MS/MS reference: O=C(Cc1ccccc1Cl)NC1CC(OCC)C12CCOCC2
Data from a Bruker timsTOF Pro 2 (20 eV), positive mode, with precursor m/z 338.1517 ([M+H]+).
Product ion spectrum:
93.0709:6[C7H9+] 95.0863:3[C7H11+] 96.0819:3[C6H10N+] 105.0708:9[C8H9+] 110.0970:2[C7H12N+] 122.0972:7[C8H12N+] 123.0813:32[C8H11O+] 125.0159:8[C7H6Cl+] 140.1079:100[C8H14NO+] 170.0379:43[C8H9ClNO+] 182.0375:3[C9H9ClNO+] 262.0998:16[C15H17ClNO+] 274.0996:2[C16H17ClNO+] 292.1107:66[C16H19ClNO2+] 338.1525:36[C18H25ClNO3+]
